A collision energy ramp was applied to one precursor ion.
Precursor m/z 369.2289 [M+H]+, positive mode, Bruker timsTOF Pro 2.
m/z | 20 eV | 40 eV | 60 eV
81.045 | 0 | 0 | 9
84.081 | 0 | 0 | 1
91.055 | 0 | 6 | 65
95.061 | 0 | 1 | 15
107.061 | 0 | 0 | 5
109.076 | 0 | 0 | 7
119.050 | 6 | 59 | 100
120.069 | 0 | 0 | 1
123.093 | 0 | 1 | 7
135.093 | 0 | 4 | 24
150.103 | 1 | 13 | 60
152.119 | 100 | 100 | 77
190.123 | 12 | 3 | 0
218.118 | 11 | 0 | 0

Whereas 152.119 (C8H14N3+) is the most intense fragment under gentle conditions, 119.050 (C8H7O+) prevails under harsh ones.
{"formula": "C21H28N4O2", "smiles": "c1cccc(C)c1C(=O)NC(C(=O)N1CCC(c2ccn[nH]2)CC1)C(C)C"}
